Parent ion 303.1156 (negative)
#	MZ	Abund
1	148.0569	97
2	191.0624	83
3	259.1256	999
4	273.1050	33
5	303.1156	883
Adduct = [M-H]-
Neutral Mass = 304.1223
Formula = C16H17FN2O3
Precursor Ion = C16H16FN2O3-
Neutral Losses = CH2O (formaldehyde) to 273.1050; CO2 (carbon dioxide) to 259.1256
Smiles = Cc1ccc(F)c2[nH]c(C(=O)N3CCC(C)(C(=O)O)C3)cc12
Instrument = Bruker timsTOF Pro 2
Collision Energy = 20 eV
Ccs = 171.6
